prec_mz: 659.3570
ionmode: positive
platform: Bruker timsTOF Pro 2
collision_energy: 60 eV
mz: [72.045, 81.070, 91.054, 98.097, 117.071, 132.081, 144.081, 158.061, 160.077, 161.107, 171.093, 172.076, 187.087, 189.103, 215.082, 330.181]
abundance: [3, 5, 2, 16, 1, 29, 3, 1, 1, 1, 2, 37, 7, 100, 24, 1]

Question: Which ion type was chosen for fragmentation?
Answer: [2M+H]+
Question: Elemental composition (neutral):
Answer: C18H23N3O3
Question: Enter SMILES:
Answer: Cc1ccc(-c2cc(CNC(=O)NC3CCC(O)CC3)on2)cc1
